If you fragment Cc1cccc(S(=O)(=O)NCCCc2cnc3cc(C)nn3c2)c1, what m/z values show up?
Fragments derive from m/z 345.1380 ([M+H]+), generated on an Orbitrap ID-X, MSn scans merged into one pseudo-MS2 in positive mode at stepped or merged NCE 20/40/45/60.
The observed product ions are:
53.0385(7%)
68.0493(7%)
80.0493(9%)
91.0539(8%) = C7H7+
109.0645(9%)
148.0866(90%) = C8H10N3+
160.0866(5%) = C9H10N3+
172.0868(10%) = C10H10N3+
173.0946(7%) = C10H11N3+
174.0899(6%) = C9H10N4+
189.1133(59%) = C10H13N4+
345.1376(100%) = C17H21N4O2S+
